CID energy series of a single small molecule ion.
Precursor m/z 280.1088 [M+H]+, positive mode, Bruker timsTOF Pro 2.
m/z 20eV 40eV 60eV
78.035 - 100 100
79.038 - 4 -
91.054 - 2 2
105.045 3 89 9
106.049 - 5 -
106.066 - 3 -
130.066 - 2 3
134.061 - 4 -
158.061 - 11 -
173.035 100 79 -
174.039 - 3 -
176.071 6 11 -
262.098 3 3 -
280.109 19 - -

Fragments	173.035 C9H5N2O2+
Formula	C16H13N3O2
Smiles	Cc1ccccc1NC(=O)c1cnc2ccccn2c1=O
Name	N-(2-methylphenyl)-4-oxo-4H-pyrido[1,2-a]pyrimidine-3-carboxamide
